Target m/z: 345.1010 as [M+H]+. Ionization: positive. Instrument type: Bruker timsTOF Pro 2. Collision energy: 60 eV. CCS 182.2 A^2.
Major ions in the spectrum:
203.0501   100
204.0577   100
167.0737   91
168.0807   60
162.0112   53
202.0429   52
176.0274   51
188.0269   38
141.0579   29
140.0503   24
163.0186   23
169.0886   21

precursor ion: C18H18ClN2O3+
formula: C18H17ClN2O3
groups: carboxylic acid; amide; benzene ring; pyridine; pyrrolidine; aryl chloride
name: 1-(6-chloro-2-cyclopropylquinoline-4-carbonyl)pyrrolidine-3-carboxylic acid
smiles: O=C(O)C1CCN(C(=O)c2cc(C3CC3)nc3ccc(Cl)cc23)C1
